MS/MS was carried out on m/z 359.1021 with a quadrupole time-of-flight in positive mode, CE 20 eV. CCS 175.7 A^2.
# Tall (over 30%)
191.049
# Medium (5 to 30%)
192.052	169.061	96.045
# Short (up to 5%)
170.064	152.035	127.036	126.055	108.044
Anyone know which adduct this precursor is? [M+H]+
Identify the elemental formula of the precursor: C16H15F4N2O3+
Major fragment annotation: 169.061 C7H9N2O3+
Deduce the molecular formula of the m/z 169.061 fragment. C7H9N2O3+
Loss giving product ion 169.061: C9H6F4
Q: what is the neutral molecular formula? C16H14F4N2O3
Suggested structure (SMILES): O=C(NC(CC(F)(F)F)c1ccc(F)cc1)c1noc2c1COCC2
Proper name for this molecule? N-[3,3,3-trifluoro-1-(4-fluorophenyl)propyl]-4H,6H,7H-pyrano[3,4-d][1,2]oxazole-3-carboxamide
